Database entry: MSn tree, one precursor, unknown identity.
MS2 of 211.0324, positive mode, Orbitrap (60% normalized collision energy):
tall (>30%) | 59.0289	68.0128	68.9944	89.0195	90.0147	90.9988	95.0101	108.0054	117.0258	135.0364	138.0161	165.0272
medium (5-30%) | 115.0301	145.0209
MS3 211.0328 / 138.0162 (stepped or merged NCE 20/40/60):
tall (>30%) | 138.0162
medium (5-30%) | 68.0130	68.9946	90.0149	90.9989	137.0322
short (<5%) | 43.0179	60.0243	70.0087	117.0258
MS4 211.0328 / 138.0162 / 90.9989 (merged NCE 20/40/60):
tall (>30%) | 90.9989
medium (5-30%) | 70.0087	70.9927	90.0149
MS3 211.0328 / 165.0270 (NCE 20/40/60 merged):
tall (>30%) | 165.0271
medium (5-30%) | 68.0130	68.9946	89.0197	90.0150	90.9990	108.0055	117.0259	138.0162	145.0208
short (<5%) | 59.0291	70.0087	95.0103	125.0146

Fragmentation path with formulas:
C6H6F3N2O3+, minus C2H3NO2 gives C4H3F3NO+, minus CH2FN gives C3HF2O+
C6H6F3N2O3+, minus CH2O2 gives C5H4F3N2O+
Ionization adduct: [M+H]+. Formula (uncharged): C6H5F3N2O3. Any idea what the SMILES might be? O=C(O)CN1N=C(C(F)(F)F)CC1=O. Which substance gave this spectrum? 2-[5-oxo-3-(trifluoromethyl)-4,5-dihydro-1H-pyrazol-1-yl]acetic acid.
